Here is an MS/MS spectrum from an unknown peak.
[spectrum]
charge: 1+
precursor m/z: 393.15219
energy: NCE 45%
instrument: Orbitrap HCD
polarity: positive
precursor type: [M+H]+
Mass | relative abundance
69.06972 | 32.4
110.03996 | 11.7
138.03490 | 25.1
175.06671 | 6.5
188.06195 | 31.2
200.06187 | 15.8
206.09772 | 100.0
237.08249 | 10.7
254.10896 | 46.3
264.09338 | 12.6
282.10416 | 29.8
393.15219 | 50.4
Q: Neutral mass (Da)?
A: 392.1449
Q: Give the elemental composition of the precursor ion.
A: C22H19F2N4O+
Q: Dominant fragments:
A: 282.10416 C16H13FN3O+, 264.09338 C16H11FN3+, 254.10896 C15H13FN3+, 206.09772 C12H13FNO+, 200.06187 C11H7FN3+, 188.06195 C10H7FN3+, 138.03490 C7H5FNO+, 69.06972 C5H9+
Q: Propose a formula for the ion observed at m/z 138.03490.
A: C7H5FNO+
Q: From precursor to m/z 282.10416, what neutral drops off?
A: C6H6FN
Q: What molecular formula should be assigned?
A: C22H18F2N4O
Q: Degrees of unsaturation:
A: 15
Q: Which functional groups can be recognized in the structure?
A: amide, aniline nitrogen, nitrile, benzene ring, pyridine, piperidine, aryl fluoride
Q: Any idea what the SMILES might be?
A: N#Cc1cnc2ccc(F)cc2c1N1CCC(C(=O)Nc2ccc(F)cc2)CC1
